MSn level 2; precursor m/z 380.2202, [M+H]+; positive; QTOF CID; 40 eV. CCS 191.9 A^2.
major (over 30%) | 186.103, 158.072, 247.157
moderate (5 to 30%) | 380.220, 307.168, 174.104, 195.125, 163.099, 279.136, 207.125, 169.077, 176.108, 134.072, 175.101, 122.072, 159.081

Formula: C20H25N7O. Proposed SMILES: Cc1ccc(C#N)c(NC2CCN(c3nc(C(=O)N(C)C)nc(C)c3C)C2)n1.
